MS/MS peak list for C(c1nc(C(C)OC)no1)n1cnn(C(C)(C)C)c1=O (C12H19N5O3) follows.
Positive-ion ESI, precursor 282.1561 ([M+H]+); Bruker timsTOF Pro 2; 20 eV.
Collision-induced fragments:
226.0934  100%; 126.0305  49%; 168.0523  17%; 98.0353  10%; 282.1558  9%;
113.0717  4%; 101.0720  3%; 141.0676  2%
